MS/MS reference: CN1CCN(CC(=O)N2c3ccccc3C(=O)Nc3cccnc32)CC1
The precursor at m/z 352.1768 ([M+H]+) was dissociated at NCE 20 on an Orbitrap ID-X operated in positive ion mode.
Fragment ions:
m/z,интенсивность %
70.0650,4
113.1072,100
141.1022,4
230.1154,2
252.0765,7
352.1766,45
